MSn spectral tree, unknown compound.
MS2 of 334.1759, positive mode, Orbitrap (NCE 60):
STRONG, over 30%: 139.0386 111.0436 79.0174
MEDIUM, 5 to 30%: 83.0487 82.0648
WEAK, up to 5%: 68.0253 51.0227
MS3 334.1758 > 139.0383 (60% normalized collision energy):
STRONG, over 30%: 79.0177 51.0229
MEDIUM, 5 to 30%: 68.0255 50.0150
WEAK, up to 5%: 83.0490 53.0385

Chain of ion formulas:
C17H24N3O4+ -(C10H17N3O)-> C7H7O3+
Adduct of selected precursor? [M+H]+
Proposed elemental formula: C17H23N3O4
Which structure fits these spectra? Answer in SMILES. COC(=O)c1ccc(CN2CCC(c3nnc(C(C)C)o3)CC2)o1
